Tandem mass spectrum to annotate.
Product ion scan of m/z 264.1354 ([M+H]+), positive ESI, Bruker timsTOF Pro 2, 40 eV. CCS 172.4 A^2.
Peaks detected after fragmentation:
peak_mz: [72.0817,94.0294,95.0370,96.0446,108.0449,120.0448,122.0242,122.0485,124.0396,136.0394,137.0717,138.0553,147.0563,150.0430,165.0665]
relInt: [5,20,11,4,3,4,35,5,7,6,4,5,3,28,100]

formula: C13H17N3O3
smiles: CC(NC(=O)c1cncc(O)c1)C(=O)N1CCCC1
